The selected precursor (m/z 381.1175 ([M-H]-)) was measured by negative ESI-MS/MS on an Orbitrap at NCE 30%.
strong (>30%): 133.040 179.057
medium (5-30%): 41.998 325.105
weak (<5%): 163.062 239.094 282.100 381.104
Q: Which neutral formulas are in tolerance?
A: C15H14N10O3 (-0.7 ppm), C14H24ClFN4O3S (+1.6 ppm), C18H22O9 (-4.2 ppm); 72 CHNOPSFCl formulas within 5 ppm
Q: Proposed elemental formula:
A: C15H14N10O3
Q: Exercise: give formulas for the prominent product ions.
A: 282.100 C14H12N5O2-; 179.057 C7H7N4O2-; 133.040 C7H5N2O-; 41.998 CNO-
Q: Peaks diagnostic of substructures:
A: 41.998 = cyanate
Q: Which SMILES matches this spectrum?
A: n1ccn(C)c1C1(CNC(=O)c2ccc(-c3nn[nH]n3)cn2)NC(=O)NC1=O
